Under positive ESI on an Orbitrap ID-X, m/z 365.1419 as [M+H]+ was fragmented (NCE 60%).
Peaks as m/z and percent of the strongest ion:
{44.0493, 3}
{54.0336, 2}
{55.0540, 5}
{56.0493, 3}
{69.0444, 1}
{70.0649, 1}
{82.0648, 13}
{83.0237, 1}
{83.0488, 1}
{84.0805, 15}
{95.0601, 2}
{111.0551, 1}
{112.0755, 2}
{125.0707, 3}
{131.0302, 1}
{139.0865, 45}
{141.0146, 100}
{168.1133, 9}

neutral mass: 364.1347
fragments: 168.1133 C8H14N3O+; 141.0146 C7H3F2O+; 139.0865 C7H11N2O+; 84.0805 C5H10N+; 82.0648 C5H8N+
formula: C17H18F2N4O3
smiles: Cc1noc(C2CCCN(C(=O)CNC(=O)c3ccc(F)c(F)c3)C2)n1
